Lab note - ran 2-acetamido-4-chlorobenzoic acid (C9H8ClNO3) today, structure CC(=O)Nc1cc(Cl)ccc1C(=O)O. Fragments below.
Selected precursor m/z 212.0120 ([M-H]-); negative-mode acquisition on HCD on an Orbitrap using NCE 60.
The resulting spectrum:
[41.0029:11]
[41.9981:4]
[82.0294:3]
[90.0344:15]
[126.0111:100]
[131.0372:5]
[132.0450:8]
